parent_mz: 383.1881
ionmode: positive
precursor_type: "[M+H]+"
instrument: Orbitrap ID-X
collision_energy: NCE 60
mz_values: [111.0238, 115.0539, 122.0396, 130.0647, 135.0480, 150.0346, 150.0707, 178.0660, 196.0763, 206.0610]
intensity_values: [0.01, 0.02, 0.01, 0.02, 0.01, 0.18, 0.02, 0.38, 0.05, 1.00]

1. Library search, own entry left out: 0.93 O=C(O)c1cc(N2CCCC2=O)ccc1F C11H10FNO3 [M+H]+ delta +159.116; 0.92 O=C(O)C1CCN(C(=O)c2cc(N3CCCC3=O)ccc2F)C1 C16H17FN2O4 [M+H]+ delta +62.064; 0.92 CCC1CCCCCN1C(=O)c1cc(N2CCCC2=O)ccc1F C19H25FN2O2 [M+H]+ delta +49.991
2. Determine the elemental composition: C21H23FN4O2
3. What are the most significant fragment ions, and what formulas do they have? 206.0610 C11H9FNO2+; 178.0660 C10H9FNO+; 150.0346 C8H5FNO+
4. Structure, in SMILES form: Cc1ccncc1N1CCN(C(=O)c2cc(N3CCCC3=O)ccc2F)CC1
5. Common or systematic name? 1-{4-fluoro-3-[4-(4-methylpyridin-3-yl)piperazine-1-carbonyl]phenyl}pyrrolidin-2-one
